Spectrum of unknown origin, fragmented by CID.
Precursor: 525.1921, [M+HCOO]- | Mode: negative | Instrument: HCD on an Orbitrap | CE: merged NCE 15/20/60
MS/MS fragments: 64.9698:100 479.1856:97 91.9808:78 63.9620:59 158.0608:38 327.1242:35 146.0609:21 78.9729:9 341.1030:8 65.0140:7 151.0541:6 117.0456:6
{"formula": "C24H28N6O3S", "name": "Sulfatinib", "smiles": "Cc1cc2cc(Oc3ccnc(Nc4cccc(CS(=O)(=O)NCCN(C)C)c4)n3)ccc2[nH]1"}
